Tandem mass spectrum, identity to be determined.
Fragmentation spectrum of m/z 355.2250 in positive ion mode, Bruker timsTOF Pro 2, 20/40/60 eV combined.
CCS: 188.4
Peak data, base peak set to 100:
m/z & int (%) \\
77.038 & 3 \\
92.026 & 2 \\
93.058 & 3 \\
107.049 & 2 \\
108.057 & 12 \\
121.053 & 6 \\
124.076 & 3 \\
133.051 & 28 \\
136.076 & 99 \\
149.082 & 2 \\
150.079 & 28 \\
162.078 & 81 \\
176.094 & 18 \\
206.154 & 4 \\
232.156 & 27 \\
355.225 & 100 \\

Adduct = [M+H]+
Neutral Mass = 354.2168
Formula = C19H26N6O
Rdbe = 10
Smiles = COc1cccc(NC(CNc2ncnc3c2cnn3C)C(C)(C)C)c1
